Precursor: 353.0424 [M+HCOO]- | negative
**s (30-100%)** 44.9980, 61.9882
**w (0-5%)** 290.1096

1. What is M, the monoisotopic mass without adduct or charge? 308.0442
2. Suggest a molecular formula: C11H11F3N2O3S
3. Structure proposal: O=C(c1cccnc1C(F)(F)F)N1CCS(=O)(=O)CC1
4. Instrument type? Orbitrap ID-X
5. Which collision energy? 15% (normalized)
